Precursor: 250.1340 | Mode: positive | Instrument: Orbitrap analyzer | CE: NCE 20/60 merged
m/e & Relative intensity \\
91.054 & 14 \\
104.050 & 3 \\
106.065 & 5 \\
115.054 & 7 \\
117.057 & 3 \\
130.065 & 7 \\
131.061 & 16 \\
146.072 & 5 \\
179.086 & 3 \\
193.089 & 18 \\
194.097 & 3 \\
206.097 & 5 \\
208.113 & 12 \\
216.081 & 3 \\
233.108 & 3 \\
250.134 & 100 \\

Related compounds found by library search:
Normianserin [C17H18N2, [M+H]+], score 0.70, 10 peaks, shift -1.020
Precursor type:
[M+H]+
How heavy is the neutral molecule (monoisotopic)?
249.1266
MolecularFormula:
C16H15N3
Give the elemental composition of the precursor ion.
C16H16N3+
What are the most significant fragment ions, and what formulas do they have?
208.113 C15H14N+, 206.097 C15H12N+, 193.089 C14H11N+, 131.061 C8H7N2+, 130.065 C9H8N+, 115.054 C9H7+, 106.065 C7H8N+, 91.054 C7H7+
What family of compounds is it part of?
Organoheterocyclic compounds > Benzazepines > Dibenzazepines
Substance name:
epinastine
2D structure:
NC1=NCC2c3ccccc3Cc3ccccc3N12
